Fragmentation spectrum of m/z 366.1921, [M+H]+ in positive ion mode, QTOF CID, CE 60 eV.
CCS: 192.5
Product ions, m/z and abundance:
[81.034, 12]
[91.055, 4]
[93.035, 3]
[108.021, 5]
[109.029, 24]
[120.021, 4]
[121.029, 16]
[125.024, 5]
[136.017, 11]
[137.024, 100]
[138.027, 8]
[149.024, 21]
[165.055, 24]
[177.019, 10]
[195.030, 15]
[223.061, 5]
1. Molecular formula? C19H27NO6
2. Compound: 2-{2-ethoxy-4-[3-(2-methylpropyl)morpholine-4-carbonyl]phenoxy}acetic acid
3. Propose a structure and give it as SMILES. CCOc1cc(C(=O)N2CCOCC2CC(C)C)ccc1OCC(=O)O
